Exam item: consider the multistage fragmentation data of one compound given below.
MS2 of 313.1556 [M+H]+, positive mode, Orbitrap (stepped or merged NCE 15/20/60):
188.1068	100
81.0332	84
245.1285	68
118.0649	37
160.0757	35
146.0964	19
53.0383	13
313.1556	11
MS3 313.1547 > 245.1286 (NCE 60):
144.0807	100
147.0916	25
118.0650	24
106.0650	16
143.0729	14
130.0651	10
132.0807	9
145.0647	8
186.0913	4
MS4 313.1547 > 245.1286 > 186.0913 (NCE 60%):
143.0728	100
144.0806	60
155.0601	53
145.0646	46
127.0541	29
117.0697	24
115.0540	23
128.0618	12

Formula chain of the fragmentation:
C18H21N2O3+ -(C4H4O)-> C14H17N2O2+ -(C2H5NO)-> C12H12NO+
formula	C18H20N2O3
smiles	c1ccc(CNC(=O)C2(c3ccc(NC(C)=O)cc3)CCC2)o1
name	1-(4-ACETAMIDOPHENYL)-N-[(FURAN-2-YL)METHYL]CYCLOBUTANE-1-CARBOXAMIDE
